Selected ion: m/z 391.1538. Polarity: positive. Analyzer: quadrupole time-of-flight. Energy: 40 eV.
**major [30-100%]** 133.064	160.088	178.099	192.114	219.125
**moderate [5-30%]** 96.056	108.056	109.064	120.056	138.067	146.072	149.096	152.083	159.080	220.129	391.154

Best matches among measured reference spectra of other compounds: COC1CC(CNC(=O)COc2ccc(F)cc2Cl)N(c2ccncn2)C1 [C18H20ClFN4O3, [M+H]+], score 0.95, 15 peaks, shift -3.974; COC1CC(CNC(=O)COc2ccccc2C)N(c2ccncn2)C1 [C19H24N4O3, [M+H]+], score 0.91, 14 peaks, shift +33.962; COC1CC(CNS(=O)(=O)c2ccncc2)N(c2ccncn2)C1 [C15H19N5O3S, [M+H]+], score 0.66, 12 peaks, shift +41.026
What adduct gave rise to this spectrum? [M+H]+
Which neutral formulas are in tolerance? C19H23ClN4O3 (+1.7 ppm), C17H25ClF2N4S (+2.2 ppm), C16H22F3N4O2P (+8.4 ppm); 136 CHNOPSFCl formulas within 10 ppm
Which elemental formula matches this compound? C19H23ClN4O3
Product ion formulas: 219.125 C11H15N4O+, 160.088 C9H10N3+, 133.064 C9H9O+
Q: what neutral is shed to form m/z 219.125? C8H9ClO2
Annotation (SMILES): COC1CC(CNC(=O)COc2ccc(Cl)cc2C)N(c2ccncn2)C1
